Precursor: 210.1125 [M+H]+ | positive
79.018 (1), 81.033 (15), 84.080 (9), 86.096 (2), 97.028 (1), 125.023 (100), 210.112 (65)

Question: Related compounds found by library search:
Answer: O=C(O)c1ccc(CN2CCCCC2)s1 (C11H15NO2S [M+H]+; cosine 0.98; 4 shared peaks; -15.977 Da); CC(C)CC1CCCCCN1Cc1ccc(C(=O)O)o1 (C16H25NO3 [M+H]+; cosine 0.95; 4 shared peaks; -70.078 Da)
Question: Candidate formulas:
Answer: C11H15NO3 (+0.1 ppm), C9H17F2NS (+1.2 ppm), C6H16ClN5O (+4.2 ppm)
Question: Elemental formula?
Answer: C11H15NO3
Question: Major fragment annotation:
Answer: 125.023 C6H5O3+; 84.080 C5H10N+; 81.033 C5H5O+
Question: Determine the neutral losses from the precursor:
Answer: C5H11N (piperidine) to 125.023
Question: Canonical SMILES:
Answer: O=C(O)c1ccc(CN2CCCCC2)o1
Question: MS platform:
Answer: Orbitrap ID-X
Question: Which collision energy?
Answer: NCE 20%
